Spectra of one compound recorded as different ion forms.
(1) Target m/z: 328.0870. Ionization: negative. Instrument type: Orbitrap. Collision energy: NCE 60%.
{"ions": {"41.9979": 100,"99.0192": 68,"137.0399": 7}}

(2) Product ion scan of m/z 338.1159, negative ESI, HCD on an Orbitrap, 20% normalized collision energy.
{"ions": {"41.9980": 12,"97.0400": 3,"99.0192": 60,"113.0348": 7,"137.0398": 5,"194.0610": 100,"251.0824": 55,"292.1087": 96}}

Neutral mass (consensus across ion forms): 293.1176 from 328.0870 as [M+Cl]-, 293.1177 from 338.1159 as [M+HCOO]-
Question: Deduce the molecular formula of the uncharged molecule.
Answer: C14H16FN3O3
Question: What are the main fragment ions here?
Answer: from the [M+Cl]- precursor, 41.9979 CNO-
Question: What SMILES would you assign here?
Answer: Cc1nocc1NC(=O)NCC(C)(O)c1ccc(F)cc1
